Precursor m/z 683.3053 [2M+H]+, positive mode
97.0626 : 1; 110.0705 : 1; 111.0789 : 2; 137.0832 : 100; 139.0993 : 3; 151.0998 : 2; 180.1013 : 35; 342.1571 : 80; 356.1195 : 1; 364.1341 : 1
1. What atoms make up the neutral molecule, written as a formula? C17H19N5O3
2. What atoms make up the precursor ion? C34H39N10O6+
3. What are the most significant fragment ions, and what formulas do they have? 342.1571 C17H20N5O3+, 180.1013 C10H14NO2+, 137.0832 C6H9N4+
4. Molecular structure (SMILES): CCOc1cc(C#N)ccc1OCC(=O)N1CCn2c(C)nnc2C1
5. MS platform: Bruker timsTOF Pro 2
6. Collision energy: 60 eV
7. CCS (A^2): 246.5
